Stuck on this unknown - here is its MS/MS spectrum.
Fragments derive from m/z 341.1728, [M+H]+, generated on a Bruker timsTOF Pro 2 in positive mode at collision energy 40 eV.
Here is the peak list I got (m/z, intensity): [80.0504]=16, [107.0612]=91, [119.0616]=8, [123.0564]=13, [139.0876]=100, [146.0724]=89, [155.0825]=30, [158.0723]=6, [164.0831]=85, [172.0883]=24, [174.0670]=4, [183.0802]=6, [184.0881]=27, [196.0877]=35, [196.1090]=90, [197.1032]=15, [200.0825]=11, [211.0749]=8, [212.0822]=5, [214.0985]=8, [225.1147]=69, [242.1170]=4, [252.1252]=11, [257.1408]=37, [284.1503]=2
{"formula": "C17H20N6O2", "name": "3-{2-[(2S,4R)-4-methoxy-1-[(4-methyl-1,2,5-oxadiazol-3-yl)methyl]pyrrolidin-2-yl]-1H-imidazol-4-yl}pyridine", "smiles": "COC1CC(c2nc(-c3cccnc3)c[nH]2)N(Cc2nonc2C)C1"}
